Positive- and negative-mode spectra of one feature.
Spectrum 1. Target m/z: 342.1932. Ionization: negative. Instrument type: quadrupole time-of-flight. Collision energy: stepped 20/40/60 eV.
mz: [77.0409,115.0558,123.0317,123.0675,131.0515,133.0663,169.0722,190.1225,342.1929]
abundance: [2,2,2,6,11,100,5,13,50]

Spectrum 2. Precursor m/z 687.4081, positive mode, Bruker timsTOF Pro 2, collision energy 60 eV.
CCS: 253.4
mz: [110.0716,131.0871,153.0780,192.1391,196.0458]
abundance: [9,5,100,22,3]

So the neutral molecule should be 343.2005 from 342.1932 as [M-H]-; 343.2004 from 687.4081 as [2M+H]+.
{"formula": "C18H25N5O2", "fragments": "from the [M-H]- precursor, 190.1225 C12H16NO-, 133.0663 C9H9O-, 131.0515 C9H7O-, 123.0675 C5H7N4-", "smiles": "CCn1cnnc1CNC(=O)N1CCOC(CCc2ccccc2)C1"}
